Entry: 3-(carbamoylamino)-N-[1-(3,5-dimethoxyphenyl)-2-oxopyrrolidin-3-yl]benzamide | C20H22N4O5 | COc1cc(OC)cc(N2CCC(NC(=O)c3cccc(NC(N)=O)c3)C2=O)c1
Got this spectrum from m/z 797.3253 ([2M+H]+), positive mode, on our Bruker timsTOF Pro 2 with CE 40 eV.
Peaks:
over 30% at m/z 399.1668.
5 to 30% at m/z 163.0505,220.0972,356.1600,381.1562.
up to 5% at m/z 146.0238.
Collision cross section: 276.0
